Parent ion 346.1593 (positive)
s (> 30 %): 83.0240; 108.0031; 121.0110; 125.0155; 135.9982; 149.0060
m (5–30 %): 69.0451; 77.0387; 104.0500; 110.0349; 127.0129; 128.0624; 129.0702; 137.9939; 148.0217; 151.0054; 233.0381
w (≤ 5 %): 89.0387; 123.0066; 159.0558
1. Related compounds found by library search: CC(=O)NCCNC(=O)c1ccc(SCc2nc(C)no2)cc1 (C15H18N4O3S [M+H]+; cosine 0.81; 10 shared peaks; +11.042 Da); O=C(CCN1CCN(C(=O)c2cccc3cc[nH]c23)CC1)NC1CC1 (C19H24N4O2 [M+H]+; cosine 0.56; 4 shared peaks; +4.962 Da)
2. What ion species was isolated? [M+H]+
3. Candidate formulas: C18H20F5N (+1.3 ppm), C18H23N3O2S (+2.7 ppm), C13H24ClN7S (+5.2 ppm); 59 CHNOPSFCl formulas within 10 ppm
4. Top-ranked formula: C18H23N3O2S
5. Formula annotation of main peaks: 149.0060 C8H5OS+; 148.0217 C8H6NS+; 121.0110 C7H5S+; 108.0031 C6H4S+; 83.0240 C3H3N2O+
6. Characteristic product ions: 77.0387 = phenyl
7. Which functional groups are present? amide; thioether; benzene ring; pyrrolidine
8. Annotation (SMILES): Cc1noc(CSc2ccc(C(=O)N3CCCC3C(C)C)cc2)n1
9. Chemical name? 3-methyl-5-[({4-[2-(propan-2-yl)pyrrolidine-1-carbonyl]phenyl}sulfanyl)methyl]-1,2,4-oxadiazole
10. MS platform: Bruker timsTOF Pro 2
11. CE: 60 eV
12. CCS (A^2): 181.4
